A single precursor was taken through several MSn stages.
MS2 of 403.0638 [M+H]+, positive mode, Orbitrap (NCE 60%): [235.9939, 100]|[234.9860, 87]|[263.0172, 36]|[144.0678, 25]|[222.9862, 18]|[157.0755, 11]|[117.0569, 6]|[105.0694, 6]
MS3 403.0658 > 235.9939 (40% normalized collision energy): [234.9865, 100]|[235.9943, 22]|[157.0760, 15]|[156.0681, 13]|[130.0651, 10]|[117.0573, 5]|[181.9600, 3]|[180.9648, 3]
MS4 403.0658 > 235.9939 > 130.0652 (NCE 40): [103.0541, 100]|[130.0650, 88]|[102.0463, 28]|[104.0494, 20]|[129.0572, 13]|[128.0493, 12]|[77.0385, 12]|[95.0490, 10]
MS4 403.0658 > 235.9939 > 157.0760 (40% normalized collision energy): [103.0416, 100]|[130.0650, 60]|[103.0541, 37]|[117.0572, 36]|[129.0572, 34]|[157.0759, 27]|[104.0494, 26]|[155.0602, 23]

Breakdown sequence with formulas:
C19H20BrN2O3+ -(C9H11O3)-> C10H9BrN2+ -(Br)-> C10H9N2+
1. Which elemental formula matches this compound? C19H19BrN2O3
2. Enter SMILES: n1(CC(O)COc2ccc(OC)cc2)cnc(-c2ccc(Br)cc2)c1
